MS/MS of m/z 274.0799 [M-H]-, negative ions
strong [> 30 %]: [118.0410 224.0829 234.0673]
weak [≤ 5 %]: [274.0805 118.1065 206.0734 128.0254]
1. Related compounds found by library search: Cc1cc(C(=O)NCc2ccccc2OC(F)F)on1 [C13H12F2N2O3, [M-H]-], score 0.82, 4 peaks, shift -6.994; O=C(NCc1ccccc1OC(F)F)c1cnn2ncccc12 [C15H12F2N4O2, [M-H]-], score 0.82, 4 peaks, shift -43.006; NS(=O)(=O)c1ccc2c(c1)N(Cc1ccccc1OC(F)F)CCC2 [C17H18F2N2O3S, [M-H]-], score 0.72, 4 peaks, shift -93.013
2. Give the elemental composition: C14H11F2N3O
3. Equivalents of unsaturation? 10
4. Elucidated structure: N#Cc1ccc(NCc2ccccc2OC(F)F)nc1
5. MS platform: Bruker timsTOF Pro 2
6. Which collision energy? 20 eV
7. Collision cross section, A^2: 157.5
